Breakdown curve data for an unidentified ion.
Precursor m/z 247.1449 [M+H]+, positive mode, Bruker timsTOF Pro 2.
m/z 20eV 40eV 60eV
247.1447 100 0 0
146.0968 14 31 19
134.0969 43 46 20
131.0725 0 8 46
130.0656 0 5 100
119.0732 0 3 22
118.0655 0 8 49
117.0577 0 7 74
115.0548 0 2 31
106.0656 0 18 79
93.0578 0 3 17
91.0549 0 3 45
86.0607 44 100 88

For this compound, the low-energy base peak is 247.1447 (C14H19N2O2+) and the high-energy base peak is 130.0656 (C9H8N+).
{"fragments": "146.0968 C10H12N+, 134.0969 C9H12N+, 130.0656 C9H8N+, 119.0732 C8H9N+, 118.0655 C8H8N+, 117.0577 C8H7N+, 115.0548 C9H7+, 106.0656 C7H8N+", "formula": "C14H18N2O2", "smiles": "CC1CN(C(=O)C2CNCCO2)c2ccccc21", "name": "3-methyl-1-(morpholine-2-carbonyl)-2,3-dihydro-1H-indole"}
